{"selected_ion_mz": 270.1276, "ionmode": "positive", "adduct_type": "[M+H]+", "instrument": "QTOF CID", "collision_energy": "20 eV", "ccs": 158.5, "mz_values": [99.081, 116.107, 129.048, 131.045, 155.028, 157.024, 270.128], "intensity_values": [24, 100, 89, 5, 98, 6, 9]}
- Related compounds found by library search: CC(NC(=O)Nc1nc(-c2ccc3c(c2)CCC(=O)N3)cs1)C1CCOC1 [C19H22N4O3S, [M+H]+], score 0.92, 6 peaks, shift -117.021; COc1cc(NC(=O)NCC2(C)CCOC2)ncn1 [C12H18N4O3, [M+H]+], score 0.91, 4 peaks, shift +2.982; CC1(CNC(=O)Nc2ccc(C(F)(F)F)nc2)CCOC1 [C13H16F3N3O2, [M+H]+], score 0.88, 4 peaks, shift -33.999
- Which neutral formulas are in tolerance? C12H19N3O2S (+2.0 ppm), C11H21ClFNO3 (+3.4 ppm), C9H18ClF2N5 (-5.8 ppm), C14H20ClNO2 (+7.7 ppm), C13H20NO3P (+8.3 ppm); 18 CHNOPSFCl formulas within 10 ppm
- Best-fit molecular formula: C12H19N3O2S
- Identify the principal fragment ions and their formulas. 155.028 C6H7N2OS+, 129.048 C5H9N2S+, 116.107 C6H14NO+
- Substructure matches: urea, thiazole
- 2D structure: CCc1csc(NC(=O)NC(C)C2CCCO2)n1
- Name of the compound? 3-(4-ethyl-1,3-thiazol-2-yl)-1-[1-(oxolan-2-yl)ethyl]urea
